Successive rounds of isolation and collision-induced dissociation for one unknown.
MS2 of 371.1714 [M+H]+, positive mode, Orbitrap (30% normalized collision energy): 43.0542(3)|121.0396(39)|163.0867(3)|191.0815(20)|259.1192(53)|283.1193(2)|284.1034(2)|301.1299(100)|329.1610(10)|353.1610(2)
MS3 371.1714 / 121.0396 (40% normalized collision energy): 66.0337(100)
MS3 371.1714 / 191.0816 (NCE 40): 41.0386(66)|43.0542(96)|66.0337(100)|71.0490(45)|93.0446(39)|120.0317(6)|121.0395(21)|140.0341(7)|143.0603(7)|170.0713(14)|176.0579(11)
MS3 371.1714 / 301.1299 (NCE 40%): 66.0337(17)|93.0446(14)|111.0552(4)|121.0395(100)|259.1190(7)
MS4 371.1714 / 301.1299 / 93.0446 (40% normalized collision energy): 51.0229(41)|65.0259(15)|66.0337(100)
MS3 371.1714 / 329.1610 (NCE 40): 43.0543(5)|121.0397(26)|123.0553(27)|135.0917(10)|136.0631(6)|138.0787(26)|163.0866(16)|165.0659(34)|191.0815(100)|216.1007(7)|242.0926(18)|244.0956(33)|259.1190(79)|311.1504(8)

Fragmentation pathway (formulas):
C19H23N4O4+, minus C13H18N2O3 gives C6H5N2O+
C19H23N4O4+, minus C9H12N2O2 gives C10H11N2O2+
C19H23N4O4+, minus C4H6O gives C15H17N4O3+, minus C10H12N2O3 gives C5H5N2+
C19H23N4O4+, minus C2H2O gives C17H21N4O3+
{"formula": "C19H22N4O4", "smiles": "COc1ccc(NC(C)=O)cc1NC(=O)c1ccnc(NC(=O)C(C)C)c1"}
